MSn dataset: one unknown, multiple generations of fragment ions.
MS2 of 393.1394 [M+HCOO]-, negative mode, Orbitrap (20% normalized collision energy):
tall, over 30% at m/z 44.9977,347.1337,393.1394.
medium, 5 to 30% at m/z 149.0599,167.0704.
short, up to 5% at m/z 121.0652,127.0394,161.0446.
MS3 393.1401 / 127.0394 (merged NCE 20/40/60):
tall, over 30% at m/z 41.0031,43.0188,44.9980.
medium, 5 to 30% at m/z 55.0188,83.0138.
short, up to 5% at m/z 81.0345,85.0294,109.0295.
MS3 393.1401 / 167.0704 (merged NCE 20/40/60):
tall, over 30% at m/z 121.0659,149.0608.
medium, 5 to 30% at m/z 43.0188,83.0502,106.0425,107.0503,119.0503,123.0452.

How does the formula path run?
C16H25O11-, minus C10H18O8 gives C6H7O3-
C16H25O11-, minus C7H14O8 gives C9H11O3-
formula: C15H24O9
name: Ajugol
smiles: OC1C(CO)OC(OC2OC=CC3C(O)CC(C)(O)C23)C(O)C1O
